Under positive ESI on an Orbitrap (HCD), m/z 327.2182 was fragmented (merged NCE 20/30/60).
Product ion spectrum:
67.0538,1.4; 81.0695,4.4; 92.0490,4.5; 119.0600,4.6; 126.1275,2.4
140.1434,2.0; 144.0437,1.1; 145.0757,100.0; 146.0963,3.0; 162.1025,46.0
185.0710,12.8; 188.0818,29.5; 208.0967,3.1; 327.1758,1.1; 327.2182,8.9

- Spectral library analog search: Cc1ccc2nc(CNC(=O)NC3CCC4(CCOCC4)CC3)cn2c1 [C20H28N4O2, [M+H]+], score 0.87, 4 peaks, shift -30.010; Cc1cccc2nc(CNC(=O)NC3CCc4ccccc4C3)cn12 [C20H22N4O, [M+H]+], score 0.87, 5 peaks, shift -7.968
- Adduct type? [M+H]+
- Empirical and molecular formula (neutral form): C19H26N4O
- Structural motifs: urea, benzene ring, imidazole
- In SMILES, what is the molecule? CC(NC(=O)NC1CCC2CCCC2C1)c1nc2ccccc2[nH]1
